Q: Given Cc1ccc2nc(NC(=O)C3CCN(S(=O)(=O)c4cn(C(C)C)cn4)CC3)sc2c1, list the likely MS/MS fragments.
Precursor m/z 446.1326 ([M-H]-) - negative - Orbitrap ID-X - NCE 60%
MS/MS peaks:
strong (>30%): 163.033
medium (5-30%): 136.022 173.038
weak (<5%): 188.049 109.077
